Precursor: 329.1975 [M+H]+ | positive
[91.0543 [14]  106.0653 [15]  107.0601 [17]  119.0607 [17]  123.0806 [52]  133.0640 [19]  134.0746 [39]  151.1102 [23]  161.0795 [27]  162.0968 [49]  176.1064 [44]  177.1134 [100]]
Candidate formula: C18H24N4O2. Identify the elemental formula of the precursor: C18H25N4O2+. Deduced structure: Cc1cc(C(C)C(=O)N2CCc3nnc(N(C)C)cc3C2)c(C)o1. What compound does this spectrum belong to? 1-[3-(dimethylamino)-5H,6H,7H,8H-pyrido[4,3-c]pyridazin-6-yl]-2-(2,5-dimethylfuran-3-yl)propan-1-one. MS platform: Bruker timsTOF Pro 2. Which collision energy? 60 eV. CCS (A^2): 175.8.
